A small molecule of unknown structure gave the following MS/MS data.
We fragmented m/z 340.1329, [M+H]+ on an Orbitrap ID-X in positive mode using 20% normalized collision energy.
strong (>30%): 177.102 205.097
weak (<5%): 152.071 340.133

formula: C15H21N3O4S
smiles: CCc1cccnc1C(=O)NC(C)C(=O)N1CCS(=O)(=O)CC1
